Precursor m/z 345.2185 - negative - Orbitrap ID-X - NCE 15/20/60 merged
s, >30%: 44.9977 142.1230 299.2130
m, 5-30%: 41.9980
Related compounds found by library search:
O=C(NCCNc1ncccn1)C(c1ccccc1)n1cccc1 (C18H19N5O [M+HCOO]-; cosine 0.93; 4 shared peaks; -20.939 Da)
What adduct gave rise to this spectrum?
[M+HCOO]-
Exact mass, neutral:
300.2202
Which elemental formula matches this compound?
C19H28N2O
Product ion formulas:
299.2130 C19H27N2O-; 41.9980 CNO-
Informative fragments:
41.9980 = cyanate
Output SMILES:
CCCC(CCC)C(=O)NCCc1c[nH]c2ccc(C)cc12
